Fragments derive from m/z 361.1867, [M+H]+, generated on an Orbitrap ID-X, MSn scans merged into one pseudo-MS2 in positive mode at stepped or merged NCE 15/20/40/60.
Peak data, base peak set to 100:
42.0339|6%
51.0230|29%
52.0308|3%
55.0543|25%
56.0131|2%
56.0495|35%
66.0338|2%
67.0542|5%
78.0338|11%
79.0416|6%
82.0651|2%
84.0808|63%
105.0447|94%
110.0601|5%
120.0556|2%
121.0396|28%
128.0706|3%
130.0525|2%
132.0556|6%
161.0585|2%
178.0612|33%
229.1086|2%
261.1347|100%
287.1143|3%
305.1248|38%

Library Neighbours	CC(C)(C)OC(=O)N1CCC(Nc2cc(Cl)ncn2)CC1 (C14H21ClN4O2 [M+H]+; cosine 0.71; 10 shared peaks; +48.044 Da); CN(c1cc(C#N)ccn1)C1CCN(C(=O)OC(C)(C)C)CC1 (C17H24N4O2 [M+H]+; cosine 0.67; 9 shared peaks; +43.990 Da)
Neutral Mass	360.1798
Candidate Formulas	C18H24N4O4 (-0.9 ppm), C10H26ClFN8O3 (-1.7 ppm), C11H29FN6O2S2 (+4.7 ppm); 31 CHNOPSFCl formulas within 5 ppm
Formula	C18H24N4O4
Precursor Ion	C18H25N4O4+
Neutral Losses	C4H8 (butene) to 305.1248, C5H8O2 (a Boc group, as isobutene + CO2) to 261.1347
Smiles	CC(C)(C)OC(=O)N1CCC(OCc2nc(-c3ccncc3)no2)CC1
